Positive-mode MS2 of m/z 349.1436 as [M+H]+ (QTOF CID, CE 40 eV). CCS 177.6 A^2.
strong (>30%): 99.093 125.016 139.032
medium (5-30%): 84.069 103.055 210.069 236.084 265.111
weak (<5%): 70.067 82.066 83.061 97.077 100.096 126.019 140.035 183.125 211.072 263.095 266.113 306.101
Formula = C17H21ClN4O2
Smiles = Cc1nc(CN2CCN(C(=O)CCc3ccc(Cl)cc3)CC2)no1
